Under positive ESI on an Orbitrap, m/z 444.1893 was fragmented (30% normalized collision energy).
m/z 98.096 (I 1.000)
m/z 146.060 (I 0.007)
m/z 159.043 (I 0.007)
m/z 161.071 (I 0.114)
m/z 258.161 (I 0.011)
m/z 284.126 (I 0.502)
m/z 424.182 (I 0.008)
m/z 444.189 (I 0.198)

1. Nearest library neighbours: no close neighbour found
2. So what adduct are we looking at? [M+H]+
3. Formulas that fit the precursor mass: C24H24F3N3O2 (-0.1 ppm), C18H26FN5O7 (+0.9 ppm), C15H30ClF4N3O5 (+2.3 ppm), C21H34ClN3OS2 (-2.6 ppm), C19H33ClF2NO4P (+3.7 ppm); 81 CHNOPSFCl formulas within 5 ppm
4. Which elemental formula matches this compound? C24H24F3N3O2
5. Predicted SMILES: Cc1nc2ccccc2c(=O)n1CC1CCN(C(=O)Cc2cccc(C(F)(F)F)c2)CC1
